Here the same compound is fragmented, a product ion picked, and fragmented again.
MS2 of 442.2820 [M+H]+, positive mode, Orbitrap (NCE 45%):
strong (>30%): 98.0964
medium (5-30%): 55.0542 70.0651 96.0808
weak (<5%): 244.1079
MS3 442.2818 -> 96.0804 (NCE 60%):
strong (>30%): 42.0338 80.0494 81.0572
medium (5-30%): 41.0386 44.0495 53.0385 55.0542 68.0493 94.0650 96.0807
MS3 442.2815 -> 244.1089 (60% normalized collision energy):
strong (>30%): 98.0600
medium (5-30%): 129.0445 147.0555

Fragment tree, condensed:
C24H36N5O3+ -(C18H26N4O3)-> C6H10N+
C24H36N5O3+ -(C11H22N2O)-> C13H14N3O2+
formula: C24H35N5O3
smiles: CC(C)CN(C(=O)C1CN(Cc2nc3ccccc3c(=O)[nH]2)CCO1)C1CCN(C)CC1
